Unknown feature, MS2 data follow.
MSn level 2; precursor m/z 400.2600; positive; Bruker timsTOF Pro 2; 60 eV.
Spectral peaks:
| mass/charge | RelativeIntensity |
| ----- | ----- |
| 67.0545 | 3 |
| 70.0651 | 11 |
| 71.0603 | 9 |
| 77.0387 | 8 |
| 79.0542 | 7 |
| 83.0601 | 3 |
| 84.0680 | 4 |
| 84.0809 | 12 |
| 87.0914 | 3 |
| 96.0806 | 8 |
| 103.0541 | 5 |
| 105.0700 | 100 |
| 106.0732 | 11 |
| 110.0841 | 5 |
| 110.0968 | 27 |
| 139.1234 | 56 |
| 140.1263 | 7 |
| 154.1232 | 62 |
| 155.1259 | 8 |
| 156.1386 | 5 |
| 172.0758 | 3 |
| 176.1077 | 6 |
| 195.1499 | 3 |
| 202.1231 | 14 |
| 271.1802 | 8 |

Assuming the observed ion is [M+H]+, M is 400.2600 - 1.0073 = 399.2527 Da.
formula_candidates=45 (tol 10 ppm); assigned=C23H33N3O3; error=+1.3 ppm; rdbe=9
Consistent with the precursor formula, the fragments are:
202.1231 C13H16NO+, loss of C10H18N2O2
154.1232 C9H16NO+, loss of C14H18N2O2
139.1234 C8H15N2+, loss of C15H19NO3
110.0968 C7H12N+, loss of C16H22N2O3
105.0700 C8H9+, loss of C15H25N3O3
84.0809 C5H10N+, loss of C18H24N2O3; tetrahydropyridinium (piperidine type)
70.0651 C4H8N+, loss of C19H26N2O3
Fragment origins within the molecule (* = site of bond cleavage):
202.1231 *CCN(CC*)C(=O)Cc1cccc(C)c1
105.0700 *Cc1cccc(C)c1
The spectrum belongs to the C23H33N3O3 compound Cc1cccc(CC(=O)N2CCN(C3CCCN(C4CCOCC4)C3=O)CC2)c1.
